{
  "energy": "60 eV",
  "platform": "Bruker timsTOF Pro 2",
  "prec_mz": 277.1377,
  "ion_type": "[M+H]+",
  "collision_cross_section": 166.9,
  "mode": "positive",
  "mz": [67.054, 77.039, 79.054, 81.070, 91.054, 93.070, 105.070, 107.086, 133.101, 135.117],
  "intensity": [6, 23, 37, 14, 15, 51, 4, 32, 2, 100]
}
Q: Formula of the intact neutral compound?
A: C15H20N2OS
Q: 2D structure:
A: N(C(=O)C12CC3CC(CC(C3)C1)C2)c1ncc(C)s1
Q: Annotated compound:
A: N-(5-methyl-1,3-thiazol-2-yl)adamantane-1-carboxamide
